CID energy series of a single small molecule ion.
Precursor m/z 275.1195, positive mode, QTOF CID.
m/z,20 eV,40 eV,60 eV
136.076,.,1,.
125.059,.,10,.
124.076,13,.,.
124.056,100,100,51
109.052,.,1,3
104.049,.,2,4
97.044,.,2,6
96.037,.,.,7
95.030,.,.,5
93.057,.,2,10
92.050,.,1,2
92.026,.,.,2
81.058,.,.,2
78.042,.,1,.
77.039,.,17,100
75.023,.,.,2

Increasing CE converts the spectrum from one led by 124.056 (C7H7FN+) to one led by 77.039 (C6H5+).
1. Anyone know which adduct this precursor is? [M+H]+
2. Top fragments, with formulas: 124.076 C7H10NO+, 124.056 C7H7FN+, 77.039 C6H5+
3. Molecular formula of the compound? C15H15FN2O2
4. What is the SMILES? COc1ccc(NC(=O)CNc2ccccc2F)cc1
